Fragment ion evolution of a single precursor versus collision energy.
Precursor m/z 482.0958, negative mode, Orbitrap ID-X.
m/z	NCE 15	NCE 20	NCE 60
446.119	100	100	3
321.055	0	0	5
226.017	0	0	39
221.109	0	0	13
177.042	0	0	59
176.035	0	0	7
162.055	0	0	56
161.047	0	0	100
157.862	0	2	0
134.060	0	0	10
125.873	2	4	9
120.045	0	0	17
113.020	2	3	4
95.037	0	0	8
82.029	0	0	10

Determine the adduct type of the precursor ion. [M+Cl]-. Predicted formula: C21H22FN3O5S. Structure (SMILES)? Cc1ccc(NC(=O)C2CCCN2S(=O)(=O)c2cc3c(cc2C)NC(=O)CO3)cc1F.
